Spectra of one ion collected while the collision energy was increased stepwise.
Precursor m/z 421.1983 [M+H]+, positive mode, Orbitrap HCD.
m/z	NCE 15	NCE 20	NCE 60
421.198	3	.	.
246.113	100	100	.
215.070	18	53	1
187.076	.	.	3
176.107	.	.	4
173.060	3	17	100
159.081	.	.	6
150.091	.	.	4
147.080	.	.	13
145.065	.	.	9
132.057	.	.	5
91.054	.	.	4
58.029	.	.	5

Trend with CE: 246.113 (C14H16NO3+) dominant early, 173.060 (C11H9O2+) dominant late.
{"fragments": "246.113 C14H16NO3+; 215.070 C13H11O3+; 173.060 C11H9O2+; 147.080 C10H11O+", "formula": "C22H24N6O3", "smiles": "COc1ccc(C2C(C(=O)NCc3nnnn3-c3ccccc3)CCC(=O)N2C)cc1"}
